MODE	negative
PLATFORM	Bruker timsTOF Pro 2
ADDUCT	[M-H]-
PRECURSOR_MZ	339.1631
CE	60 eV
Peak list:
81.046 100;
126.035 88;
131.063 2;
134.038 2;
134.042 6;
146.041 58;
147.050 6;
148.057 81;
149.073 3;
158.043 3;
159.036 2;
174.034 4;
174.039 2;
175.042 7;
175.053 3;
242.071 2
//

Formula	C19H21FN4O
Smiles	C(=O)(Cc1c[nH]c2cc(F)ccc12)N1CCCC1Cn1cc(C)cn1
